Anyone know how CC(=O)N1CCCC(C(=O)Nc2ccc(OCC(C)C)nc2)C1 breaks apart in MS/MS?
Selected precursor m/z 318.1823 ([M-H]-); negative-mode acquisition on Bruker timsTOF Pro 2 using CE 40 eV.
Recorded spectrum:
large | 135.020 [C6H3N2O2-],219.101
medium | 276.172 [C15H22N3O2-],261.110 [C13H15N3O3-]
small | 108.032 [C5H4N2O-]
Ion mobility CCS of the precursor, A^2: 211.2
